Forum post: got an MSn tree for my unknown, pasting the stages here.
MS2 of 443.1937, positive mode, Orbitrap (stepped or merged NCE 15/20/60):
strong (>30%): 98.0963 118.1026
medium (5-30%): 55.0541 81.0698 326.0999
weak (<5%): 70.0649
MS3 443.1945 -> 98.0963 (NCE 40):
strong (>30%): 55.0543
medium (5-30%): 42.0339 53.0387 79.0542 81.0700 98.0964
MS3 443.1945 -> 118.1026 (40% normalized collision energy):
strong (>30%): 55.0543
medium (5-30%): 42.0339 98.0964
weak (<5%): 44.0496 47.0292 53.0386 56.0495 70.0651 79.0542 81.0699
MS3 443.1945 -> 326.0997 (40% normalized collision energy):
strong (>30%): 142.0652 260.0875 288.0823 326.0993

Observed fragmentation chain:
C25H26F3N2O2+ -(C19H14F3NO2)-> C6H12N+
C25H26F3N2O2+ -(C19H13F2NO2)-> C6H13FN+
C25H26F3N2O2+ -(C6H12FN)-> C19H14F2NO2+
adduct	[M+H]+
formula	C25H25F3N2O2
class	Alkaloids and derivatives / Harmala alkaloids
smiles	CC1Cc2c([nH]c3ccccc23)C(c2c(F)cc(C=CC(=O)O)cc2F)N1CC(C)(C)F
